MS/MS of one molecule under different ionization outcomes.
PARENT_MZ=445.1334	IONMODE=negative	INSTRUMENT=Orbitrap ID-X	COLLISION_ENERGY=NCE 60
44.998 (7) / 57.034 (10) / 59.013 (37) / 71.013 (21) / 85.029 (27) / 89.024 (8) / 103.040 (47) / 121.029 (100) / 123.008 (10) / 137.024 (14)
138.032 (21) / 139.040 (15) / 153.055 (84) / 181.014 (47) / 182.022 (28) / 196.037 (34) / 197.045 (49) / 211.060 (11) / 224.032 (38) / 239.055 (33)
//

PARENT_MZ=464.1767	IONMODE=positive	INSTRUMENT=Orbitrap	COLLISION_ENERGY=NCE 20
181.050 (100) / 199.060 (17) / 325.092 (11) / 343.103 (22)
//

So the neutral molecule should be 446.1407 from 445.1334 as [M-H]-, 446.1429 from 464.1767 as [M+NH4]+.
1. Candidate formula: C19H26O12
2. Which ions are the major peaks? from the [M-H]- precursor, 197.045 C9H9O5-, 181.014 C8H5O5-, 153.055 C8H9O3-, 121.029 C7H5O2-, 103.040 C4H7O3-
3. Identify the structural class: Tannins / Hydrolyzable tannins
4. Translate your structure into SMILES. COc1cc(C(=O)OCC2OC(OC(C)(C)C(=O)O)C(O)C(O)C2O)cc(OC)c1O
